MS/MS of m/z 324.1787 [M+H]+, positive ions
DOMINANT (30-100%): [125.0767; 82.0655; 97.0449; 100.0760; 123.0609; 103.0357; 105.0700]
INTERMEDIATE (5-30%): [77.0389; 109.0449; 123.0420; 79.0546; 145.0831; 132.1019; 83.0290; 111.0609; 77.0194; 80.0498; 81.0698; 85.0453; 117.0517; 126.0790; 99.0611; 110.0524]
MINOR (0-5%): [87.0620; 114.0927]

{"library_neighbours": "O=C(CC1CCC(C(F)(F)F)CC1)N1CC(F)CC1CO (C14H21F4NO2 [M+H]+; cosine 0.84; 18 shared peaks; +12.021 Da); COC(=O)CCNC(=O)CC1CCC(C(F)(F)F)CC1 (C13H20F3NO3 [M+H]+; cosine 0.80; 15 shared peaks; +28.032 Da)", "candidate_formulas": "C15H24F3NO3 (+1.8 ppm), C8H21F4N7O2 (+6.6 ppm), C14H30NO3PS (+9.4 ppm); 25 CHNOPSFCl formulas within 10 ppm", "formula": "C15H24F3NO3", "fragments": "123.0609 C8H8F+, 103.0357 C5H5F2+, 100.0760 C5H10NO+, 97.0449 C6H6F+, 82.0655 C5H8N+", "rdbe": "3", "smiles": "C1CC(C(F)(F)F)CCC1CC(=O)N1CC(OC)CC1CO", "instrument": "Bruker timsTOF Pro 2", "collision_energy": "60 eV", "ccs": "172.9"}
